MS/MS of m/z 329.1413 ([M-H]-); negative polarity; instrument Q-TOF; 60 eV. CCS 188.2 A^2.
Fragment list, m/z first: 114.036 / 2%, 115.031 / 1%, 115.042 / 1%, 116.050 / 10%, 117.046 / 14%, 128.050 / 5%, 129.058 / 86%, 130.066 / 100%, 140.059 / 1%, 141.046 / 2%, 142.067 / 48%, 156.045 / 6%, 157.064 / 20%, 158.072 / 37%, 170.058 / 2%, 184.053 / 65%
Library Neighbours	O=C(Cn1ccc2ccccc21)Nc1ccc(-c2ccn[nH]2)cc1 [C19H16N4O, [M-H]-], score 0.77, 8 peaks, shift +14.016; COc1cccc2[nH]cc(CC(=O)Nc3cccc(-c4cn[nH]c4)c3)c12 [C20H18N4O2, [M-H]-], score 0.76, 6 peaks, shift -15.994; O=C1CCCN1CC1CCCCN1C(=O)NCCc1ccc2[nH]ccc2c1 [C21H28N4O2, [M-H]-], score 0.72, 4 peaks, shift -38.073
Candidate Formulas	C14H23ClF4N2 (0.0 ppm), C17H27FOS2 (-0.5 ppm), C20H18N4O (+1.6 ppm), C13H15FN10 (+6.2 ppm), C9H24ClFN8S (-9.5 ppm); 50 CHNOPSFCl formulas within 10 ppm
Formula	C20H18N4O
Precursor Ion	C20H17N4O-
Fragments	184.053 C10H6N3O-, 130.066 C9H8N-, 129.058 C9H7N-
Smiles	c1(-c2cc[nH]n2)ccc(NC(=O)Cn2c(C)cc3ccccc32)cc1
